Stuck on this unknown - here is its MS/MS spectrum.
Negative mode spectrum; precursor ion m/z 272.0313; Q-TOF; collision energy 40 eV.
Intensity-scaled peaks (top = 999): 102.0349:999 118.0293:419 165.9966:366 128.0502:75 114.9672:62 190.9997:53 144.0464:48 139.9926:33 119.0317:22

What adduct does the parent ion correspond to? [M-H]-
Top-ranked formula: C10H9F2N3O2S
Groups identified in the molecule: benzene ring
Inferred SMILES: O=S(=O)(c1ccc(Cn2ccnn2)cc1)C(F)F
